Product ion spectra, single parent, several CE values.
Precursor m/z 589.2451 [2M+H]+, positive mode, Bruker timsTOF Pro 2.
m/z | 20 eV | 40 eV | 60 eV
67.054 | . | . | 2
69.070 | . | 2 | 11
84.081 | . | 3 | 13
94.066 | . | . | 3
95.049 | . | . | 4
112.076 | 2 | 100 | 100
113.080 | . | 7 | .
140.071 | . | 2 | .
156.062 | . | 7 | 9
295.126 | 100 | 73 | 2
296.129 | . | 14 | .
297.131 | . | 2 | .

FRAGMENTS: 112.076 C6H10NO+, 84.081 C5H10N+, 69.070 C5H9+
FORMULA: C15H16F2N2O2
SMILES: O=C1CCCCC(C(=O)N2CCc3c(F)ccc(F)c32)N1
NAME: 7-(4,7-difluoro-2,3-dihydro-1H-indole-1-carbonyl)azepan-2-one
